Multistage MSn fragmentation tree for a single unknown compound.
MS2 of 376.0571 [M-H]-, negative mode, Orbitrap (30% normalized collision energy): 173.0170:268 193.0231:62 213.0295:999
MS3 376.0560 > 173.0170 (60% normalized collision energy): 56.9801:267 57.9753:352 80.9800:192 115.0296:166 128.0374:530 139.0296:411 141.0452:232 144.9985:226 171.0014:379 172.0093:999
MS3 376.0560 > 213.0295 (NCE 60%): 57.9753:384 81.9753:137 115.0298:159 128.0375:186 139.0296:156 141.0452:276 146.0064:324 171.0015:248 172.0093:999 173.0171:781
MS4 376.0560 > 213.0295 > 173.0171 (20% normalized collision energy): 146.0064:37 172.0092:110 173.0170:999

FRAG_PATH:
C17H12F2N3O3S- -(C8H5NO3)-> C9H7F2N2S- -(F2H2)-> C9H5N2S-
Chemical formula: C17H13F2N3O3S
Structure, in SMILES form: Cc1cc(C(F)F)nc2sc(C(=O)Nc3ccc4c(c3)OCO4)c(N)c12
